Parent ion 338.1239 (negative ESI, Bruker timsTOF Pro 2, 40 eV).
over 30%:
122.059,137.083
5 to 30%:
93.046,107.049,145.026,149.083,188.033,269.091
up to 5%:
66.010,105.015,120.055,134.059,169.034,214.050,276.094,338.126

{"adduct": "[M-H]-", "formula": "C15H16F3N5O", "groups": "amide; aniline nitrogen; benzene ring; pyrrolidine; aryl fluoride", "smiles": "Cn1nc(C2CCCN2C(=O)c2ccc(F)c(C(F)F)c2)nc1N", "name": "3-{1-[3-(difluoromethyl)-4-fluorobenzoyl]pyrrolidin-2-yl}-1-methyl-1H-1,2,4-triazol-5-amine"}
